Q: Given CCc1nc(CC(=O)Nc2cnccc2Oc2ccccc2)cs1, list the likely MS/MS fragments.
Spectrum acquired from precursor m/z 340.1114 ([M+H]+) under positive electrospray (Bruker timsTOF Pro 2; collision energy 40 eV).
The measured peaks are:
large [>30%] at m/z 126.038; 187.087.
medium [5-30%] at m/z 70.995; 213.066.
small [<5%] at m/z 104.050; 154.032; 246.070.
